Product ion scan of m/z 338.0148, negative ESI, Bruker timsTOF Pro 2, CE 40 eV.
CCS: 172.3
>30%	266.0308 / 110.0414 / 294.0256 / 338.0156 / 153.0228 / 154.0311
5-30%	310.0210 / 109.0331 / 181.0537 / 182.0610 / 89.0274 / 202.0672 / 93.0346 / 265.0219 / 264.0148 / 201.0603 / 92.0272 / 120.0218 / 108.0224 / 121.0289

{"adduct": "[M-H]-", "neutral_mass": "339.0213", "precursor_ion": "C14H9FNO6S-", "fragments": "310.0210 C13H9FNO5S-, 294.0256 C13H9FNO4S-, 266.0308 C12H9FNO3S-, 265.0219 C12H8FNO3S-, 154.0311 C7H5FNO2-, 110.0414 C6H5FN-, 93.0346 C6H5O-, 89.0274 C6H3N-", "neutral_losses": "CO (carbon monoxide) to 310.0210; CO2 (carbon dioxide) to 294.0256", "formula": "C14H10FNO6S", "rdbe": "10", "groups": "carboxylic acid, aniline nitrogen, sulfonamide, benzene ring, aryl fluoride", "name": "4-(1,3-dioxaindane-5-sulfonamido)-3-fluorobenzoic acid", "smiles": "O=C(O)c1ccc(NS(=O)(=O)c2ccc3c(c2)OCO3)c(F)c1"}
